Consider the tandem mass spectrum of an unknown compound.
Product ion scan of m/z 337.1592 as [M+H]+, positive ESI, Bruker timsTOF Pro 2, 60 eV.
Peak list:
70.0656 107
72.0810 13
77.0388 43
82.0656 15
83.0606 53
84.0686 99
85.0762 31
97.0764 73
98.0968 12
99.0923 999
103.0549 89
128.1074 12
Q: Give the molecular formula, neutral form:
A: C17H24N2O3S
Q: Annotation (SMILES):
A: O=S(=O)(c1ccc(C=C)cc1)N1CCN(CC2CCOC2)CC1
